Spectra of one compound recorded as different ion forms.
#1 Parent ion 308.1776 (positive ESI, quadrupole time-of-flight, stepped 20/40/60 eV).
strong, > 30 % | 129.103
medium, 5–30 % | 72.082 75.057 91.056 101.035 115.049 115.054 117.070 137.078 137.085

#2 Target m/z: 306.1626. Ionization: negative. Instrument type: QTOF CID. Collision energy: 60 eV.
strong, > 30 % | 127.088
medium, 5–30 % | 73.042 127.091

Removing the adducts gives 307.1703 from 308.1776 as [M+H]+; 307.1699 from 306.1626 as [M-H]-.
FORMULA: C16H22FN3O2
FRAGMENTS: from the [M+H]+ precursor, 137.078 C9H10F+; 129.103 C6H13N2O+; 115.054 C9H7+; 115.049 C4H7N2O2+; 72.082 C4H10N+
SMILES: C(NC(=O)NC(C)c1ccc(C)c(F)c1)C(=O)NCC1CC1
